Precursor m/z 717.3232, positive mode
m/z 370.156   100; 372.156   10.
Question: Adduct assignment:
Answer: [2M+Na]+
Question: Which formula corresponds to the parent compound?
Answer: C18H25N3O2S
Question: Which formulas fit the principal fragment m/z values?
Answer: 370.156 C18H25N3NaO2S+
Question: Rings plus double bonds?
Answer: 8
Question: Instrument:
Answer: Bruker timsTOF Pro 2
Question: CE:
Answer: 40 eV
Question: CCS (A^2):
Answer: 262.1
